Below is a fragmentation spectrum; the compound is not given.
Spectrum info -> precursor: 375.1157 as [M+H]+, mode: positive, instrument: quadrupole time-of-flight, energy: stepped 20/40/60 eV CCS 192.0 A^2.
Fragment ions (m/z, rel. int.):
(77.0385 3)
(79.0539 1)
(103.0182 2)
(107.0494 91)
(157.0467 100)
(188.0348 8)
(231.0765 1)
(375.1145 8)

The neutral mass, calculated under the [M+H]+ assumption, is 375.1157 - 1.0073 = 374.1084 Da.
138 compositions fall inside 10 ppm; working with C19H16F2N2O4 (+1.6 ppm; RDBE 12).
Identify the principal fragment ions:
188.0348 C10H6NO3+, loss of C9H11F2NO
157.0467 C8H7F2O+, loss of C11H10N2O3
107.0494 C7H7O+, loss of C12H10F2N2O3; hydroxybenzyl
77.0385 C6H5+, loss of C13H12F2N2O4; phenyl
Which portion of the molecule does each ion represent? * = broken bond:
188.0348 *C(=O)c1ccc2c(c1)C(=O)N(C)C2=O
157.0467 *Cc1ccc(OC(F)F)cc1
107.0494 *Cc1ccc(O*)cc1
77.0385 *c1ccc(*)cc1
Formula C19H16F2N2O4 - structure C(c1ccc(OC(F)F)cc1)N(C)C(=O)c1ccc2c(c1)C(=O)N(C)C2=O.
